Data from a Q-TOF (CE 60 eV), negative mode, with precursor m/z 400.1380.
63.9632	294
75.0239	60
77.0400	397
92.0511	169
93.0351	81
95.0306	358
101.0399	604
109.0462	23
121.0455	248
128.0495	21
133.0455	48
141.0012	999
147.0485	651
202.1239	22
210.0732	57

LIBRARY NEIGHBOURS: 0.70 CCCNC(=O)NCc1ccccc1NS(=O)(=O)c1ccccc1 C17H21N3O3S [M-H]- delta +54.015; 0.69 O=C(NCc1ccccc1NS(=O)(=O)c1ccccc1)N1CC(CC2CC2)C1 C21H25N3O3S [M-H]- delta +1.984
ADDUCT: [M-H]-
FORMULA: C22H24FNO3S
RDBE: 11
GROUPS: amide, sulfone, benzene ring, aryl fluoride
SMILES: O=C(NC1CC1c1cccc(F)c1)C1(S(=O)(=O)c2ccccc2)CCCCC1
